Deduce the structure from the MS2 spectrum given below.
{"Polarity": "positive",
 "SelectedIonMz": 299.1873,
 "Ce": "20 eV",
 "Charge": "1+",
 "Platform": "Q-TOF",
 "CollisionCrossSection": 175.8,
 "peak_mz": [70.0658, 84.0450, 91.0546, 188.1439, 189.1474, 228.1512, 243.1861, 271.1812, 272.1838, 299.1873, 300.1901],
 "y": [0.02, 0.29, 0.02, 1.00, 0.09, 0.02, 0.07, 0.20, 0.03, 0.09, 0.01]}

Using [M+H]+, the arithmetic 299.1873 - 1.0073 gives 298.1800 Da for M.
With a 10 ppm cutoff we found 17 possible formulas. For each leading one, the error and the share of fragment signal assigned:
C9H24ClFN8 +1.3 ppm, 68%
C14H23FN4O2 -1.6 ppm, 64%
C17H22N4O +2.2 ppm, 75%
C11H24F2N4O3 -5.4 ppm, 62%
Final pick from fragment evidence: C17H22N4O, at +2.2 ppm, RDBE 9.
My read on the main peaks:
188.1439 C13H18N+, loss of C4H5N3O
84.0450 C4H6NO+, loss of C13H17N3
Substructures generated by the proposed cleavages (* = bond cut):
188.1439 *N1CCC(CCc2ccccc2)CC1
Pretty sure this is Cn1cc(C(=O)N2CCC(CCc3ccccc3)CC2)nn1 - formula checks out as C17H22N4O.
